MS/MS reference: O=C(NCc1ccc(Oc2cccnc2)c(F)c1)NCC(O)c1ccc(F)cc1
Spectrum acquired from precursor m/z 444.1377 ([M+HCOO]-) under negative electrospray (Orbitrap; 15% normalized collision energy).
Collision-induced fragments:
tall, > 30 %: 398.1321 [C21H18F2N3O3-] | medium, 5–30 %: 44.9981	180.0467 [C9H7FNO2-] | short, ≤ 5 %: 243.0576 [C13H8FN2O2-]	444.1377
